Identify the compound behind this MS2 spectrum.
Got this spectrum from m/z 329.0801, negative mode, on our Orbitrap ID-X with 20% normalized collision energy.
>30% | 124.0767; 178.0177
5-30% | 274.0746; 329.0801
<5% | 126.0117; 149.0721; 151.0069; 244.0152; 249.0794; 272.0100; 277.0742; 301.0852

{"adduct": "[M-H]-", "formula": "C16H15ClN4O2", "name": "ESI-09", "smiles": "CC(C)(C)c1cc(C(=O)C(C#N)=NNc2cccc(Cl)c2)no1"}
